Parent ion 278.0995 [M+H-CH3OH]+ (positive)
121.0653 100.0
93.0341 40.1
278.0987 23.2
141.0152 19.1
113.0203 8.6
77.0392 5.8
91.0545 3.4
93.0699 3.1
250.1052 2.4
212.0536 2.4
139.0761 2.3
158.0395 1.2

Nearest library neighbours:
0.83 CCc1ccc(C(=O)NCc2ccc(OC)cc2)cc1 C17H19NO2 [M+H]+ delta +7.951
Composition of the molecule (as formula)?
C16H17F2NO3
Formula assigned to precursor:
C15H14F2NO2+
Ring/double-bond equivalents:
8
Notes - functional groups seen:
ester, amide, methoxy, benzene ring, aryl fluoride
Structural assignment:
COC(=O)C1C2CCC(C2)C1NC(=O)c1c(F)cccc1F
Instrument:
Bruker timsTOF Pro 2
Collision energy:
stepped 20/40/60 eV
